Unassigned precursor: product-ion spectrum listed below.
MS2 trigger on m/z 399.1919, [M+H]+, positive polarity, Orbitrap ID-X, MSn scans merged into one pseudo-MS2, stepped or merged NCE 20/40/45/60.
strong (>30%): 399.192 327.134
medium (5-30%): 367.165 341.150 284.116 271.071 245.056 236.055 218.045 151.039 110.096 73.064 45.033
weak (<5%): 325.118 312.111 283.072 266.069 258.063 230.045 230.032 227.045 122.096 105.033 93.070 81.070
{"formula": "C22H26N2O5", "smiles": "COCCCn1c(C2CCCCC2)nc2oc3cc(OC)ccc3c(=O)c2c1=O"}
